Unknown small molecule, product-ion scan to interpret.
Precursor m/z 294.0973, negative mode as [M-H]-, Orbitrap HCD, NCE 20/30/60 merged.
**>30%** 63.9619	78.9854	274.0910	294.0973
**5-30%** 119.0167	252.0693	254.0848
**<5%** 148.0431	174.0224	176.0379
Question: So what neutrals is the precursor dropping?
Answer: FH (hydrogen fluoride) to 274.0910
Question: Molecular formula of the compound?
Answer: C12H19F2NO3S
Question: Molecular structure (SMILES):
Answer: CS(=O)(=O)C1(CNC(=O)C2CCCC(F)(F)C2)CC1
